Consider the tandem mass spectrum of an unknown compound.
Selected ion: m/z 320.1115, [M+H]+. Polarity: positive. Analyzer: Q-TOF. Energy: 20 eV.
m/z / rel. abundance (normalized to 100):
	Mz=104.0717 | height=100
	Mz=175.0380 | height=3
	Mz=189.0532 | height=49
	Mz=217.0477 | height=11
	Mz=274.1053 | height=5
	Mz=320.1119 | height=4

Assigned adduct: [M+H]+. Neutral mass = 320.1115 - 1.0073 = 319.1042 Da.
Of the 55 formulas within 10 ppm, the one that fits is C14H16F3NO4 (+3.4 ppm, RDBE 6).
So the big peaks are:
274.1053 C13H15F3NO2+, loss of formic acid (or H2O + CO) (CH2O2)
217.0477 C10H8F3O2+, loss of C4H9NO2
189.0532 C9H8F3O+, loss of C5H9NO3
104.0717 C4H10NO2+, loss of C10H7F3O2
Result: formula C14H16F3NO4, SMILES CC(C)(NC(=O)CCc1ccccc1OC(F)(F)F)C(=O)O
